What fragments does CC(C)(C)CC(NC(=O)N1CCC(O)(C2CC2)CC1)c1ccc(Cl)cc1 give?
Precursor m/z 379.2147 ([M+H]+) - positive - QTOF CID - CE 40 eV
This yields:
|Peak|MZ|int|annotation|
|---:|---:|---:|---:|
|1|73.040|8|C2H5N2O+|
|2|79.054|4|C6H7+|
|3|81.070|7|C6H9+|
|4|82.065|12|C5H8N+|
|5|91.055|6|C7H7+|
|6|93.070|4|C7H9+|
|7|95.086|28|C7H11+|
|8|107.086|16|C8H11+|
|9|124.113|48|C8H14N+|
|10|125.016|100|C7H6Cl+|
|11|139.032|58|C8H8Cl+|
|12|150.092|4|C9H12NO+|
|13|165.103|4|C9H13N2O+|
|14|167.119|54|C9H15N2O+|
Ion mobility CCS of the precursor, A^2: 286.6
